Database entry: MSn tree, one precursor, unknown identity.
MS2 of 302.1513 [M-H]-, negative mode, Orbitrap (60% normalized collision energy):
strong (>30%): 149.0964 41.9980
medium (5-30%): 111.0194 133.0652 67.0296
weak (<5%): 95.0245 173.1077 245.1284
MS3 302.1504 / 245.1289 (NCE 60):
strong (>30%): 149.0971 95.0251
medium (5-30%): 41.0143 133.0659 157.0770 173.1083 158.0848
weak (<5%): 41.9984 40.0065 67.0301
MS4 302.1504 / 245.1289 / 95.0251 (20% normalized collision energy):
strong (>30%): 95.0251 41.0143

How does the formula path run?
C16H20N3O3-, minus C2H3NO gives C14H17N2O2-
{"formula": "C16H21N3O3", "smiles": "Cc1nonc1NC(=O)C(C)Oc1ccc(C(C)(C)C)cc1"}
